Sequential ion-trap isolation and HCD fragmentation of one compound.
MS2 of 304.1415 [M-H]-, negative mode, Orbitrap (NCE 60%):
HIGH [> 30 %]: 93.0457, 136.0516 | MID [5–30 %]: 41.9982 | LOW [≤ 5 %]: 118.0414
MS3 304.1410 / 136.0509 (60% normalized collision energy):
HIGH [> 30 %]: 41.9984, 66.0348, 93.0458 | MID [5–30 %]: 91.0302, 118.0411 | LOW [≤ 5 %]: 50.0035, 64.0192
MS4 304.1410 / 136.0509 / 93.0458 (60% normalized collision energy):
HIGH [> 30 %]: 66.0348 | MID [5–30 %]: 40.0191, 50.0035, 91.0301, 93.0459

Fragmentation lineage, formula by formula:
C14H18N5O3-, minus C8H12N2O2 gives C6H6N3O-, minus CHNO gives C5H5N2-
Formula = C14H19N5O3
Smiles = CCC(=O)N1CCC(NC(=O)Nc2ccc(C(N)=O)nc2)C1
Name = 5-{[(1-propanoylpyrrolidin-3-yl)carbamoyl]amino}pyridine-2-carboxamide
